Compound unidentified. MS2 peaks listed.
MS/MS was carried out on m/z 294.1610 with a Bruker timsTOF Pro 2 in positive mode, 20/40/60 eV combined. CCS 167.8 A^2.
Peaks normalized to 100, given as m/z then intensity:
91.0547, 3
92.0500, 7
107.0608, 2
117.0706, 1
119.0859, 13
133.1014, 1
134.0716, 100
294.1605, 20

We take [M+H]+, so the intact neutral weighs 294.1610 - 1.0073 = 293.1537 Da.
Mass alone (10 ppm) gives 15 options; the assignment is C18H19N3O, error +3.1 ppm, RDBE 11.
Assign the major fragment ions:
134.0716 C7H8N3+, loss of C11H12O
119.0859 C9H11+, loss of C9H9N3O
91.0547 C7H7+, loss of C11H13N3O; benzyl/tropylium
Fragments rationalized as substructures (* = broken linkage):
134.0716 *Nc1nc2ccccc2[nH]1
119.0859 *Cc1ccc(C)cc1C
Annotation: c12ccccc1nc(NC(=O)CCc1ccc(C)cc1C)[nH]2, C18H19N3O
